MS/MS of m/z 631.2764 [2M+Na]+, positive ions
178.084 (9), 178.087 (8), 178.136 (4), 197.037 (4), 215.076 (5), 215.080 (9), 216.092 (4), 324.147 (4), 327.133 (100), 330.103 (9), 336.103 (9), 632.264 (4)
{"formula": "C16H20N2O4", "smiles": "C(=O)(c1ccc(C(=O)NC2(C(=O)O)CCCC2)cc1)N(C)C", "name": "1-[4-(dimethylcarbamoyl)benzamido]cyclopentane-1-carboxylic acid", "instrument": "Bruker timsTOF Pro 2", "collision_energy": "20/40/60 eV combined"}
